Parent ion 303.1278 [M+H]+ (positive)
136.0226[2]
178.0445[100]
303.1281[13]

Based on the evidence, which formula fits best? C15H18N4OS. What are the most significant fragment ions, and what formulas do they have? 178.0445 C8H8N3S+. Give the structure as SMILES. c1ccccc1-c1nsc(NC(=O)NC2CCCCC2)n1. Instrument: Bruker timsTOF Pro 2. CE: 20 eV. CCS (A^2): 176.3.
